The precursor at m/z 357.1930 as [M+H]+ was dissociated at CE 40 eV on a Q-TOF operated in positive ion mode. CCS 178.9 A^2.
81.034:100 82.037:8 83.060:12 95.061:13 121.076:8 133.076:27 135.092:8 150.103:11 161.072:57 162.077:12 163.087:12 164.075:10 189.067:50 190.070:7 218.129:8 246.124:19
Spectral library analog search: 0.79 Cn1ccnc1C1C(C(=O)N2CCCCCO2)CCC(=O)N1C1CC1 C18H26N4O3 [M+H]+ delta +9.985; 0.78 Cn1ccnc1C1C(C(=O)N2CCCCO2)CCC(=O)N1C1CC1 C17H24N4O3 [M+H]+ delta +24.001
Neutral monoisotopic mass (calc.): 356.1848
Which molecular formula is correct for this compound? C19H24N4O3
For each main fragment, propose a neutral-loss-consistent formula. 246.124 C13H16N3O2+, 189.067 C10H9N2O2+, 161.072 C9H9N2O+, 133.076 C8H9N2+, 81.034 C5H5O+
Note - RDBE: 10
Compound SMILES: CN(Cc1ccco1)C(=O)C1CCC(=O)N(C2CC2)C1c1nccn1C
